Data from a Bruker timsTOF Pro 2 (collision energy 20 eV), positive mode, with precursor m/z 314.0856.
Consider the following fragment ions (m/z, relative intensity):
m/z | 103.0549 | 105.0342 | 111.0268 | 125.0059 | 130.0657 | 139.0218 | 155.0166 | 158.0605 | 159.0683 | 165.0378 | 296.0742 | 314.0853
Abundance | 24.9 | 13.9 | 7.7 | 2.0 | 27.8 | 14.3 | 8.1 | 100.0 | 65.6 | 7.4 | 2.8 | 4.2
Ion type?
[M+H]+
Assigned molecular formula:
C17H15NO3S
Inferred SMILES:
COc1ccccc1S(=O)Cc1coc(-c2ccccc2)n1
What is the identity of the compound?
4-[(2-methoxybenzenesulfinyl)methyl]-2-phenyl-1,3-oxazole
